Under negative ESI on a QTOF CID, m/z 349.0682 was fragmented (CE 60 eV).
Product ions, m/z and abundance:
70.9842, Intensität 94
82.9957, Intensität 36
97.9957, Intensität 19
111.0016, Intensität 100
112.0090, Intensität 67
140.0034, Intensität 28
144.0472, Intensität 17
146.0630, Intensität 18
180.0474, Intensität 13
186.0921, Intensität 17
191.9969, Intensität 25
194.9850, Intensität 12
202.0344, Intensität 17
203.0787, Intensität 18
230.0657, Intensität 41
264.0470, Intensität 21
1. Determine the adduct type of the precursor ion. [M-H]-
2. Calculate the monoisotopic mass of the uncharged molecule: 350.0759
3. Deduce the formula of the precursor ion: C16H17N2O3S2-
4. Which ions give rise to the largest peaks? 140.0034 C5H4N2OS-; 111.0016 C4H3N2S-; 82.9957 C4H3S-
5. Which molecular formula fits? C16H18N2O3S2
6. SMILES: O=C(O)c1csc(CNC(=O)C2(c3cccs3)CCCCC2)n1
